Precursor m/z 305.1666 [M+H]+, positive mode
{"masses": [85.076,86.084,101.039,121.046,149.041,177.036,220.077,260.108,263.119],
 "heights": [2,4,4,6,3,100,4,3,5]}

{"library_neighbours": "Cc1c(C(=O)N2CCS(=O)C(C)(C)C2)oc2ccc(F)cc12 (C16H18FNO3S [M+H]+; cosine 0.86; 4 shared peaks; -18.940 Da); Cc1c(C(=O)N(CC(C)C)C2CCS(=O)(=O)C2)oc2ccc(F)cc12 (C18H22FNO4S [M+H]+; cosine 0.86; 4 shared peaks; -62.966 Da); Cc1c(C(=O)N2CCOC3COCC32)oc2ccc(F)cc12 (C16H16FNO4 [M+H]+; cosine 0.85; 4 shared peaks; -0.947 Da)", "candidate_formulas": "C10H21FN8S (-0.2 ppm), C14H22F2N2O3 (-1.7 ppm), C17H21FN2O2 (+2.0 ppm), C16H26ClFO2 (-4.0 ppm), C17H24N2OS (-5.3 ppm); 23 CHNOPSFCl formulas within 10 ppm", "formula": "C17H21FN2O2", "smiles": "Cc1c(C(=O)N2CC(C)C(N(C)C)C2)oc2c(F)cccc12", "name": "1-(7-fluoro-3-methyl-1-benzofuran-2-carbonyl)-N,N,4-trimethylpyrrolidin-3-amine", "instrument": "Bruker timsTOF Pro 2", "collision_energy": "40 eV", "ccs": "176.5"}
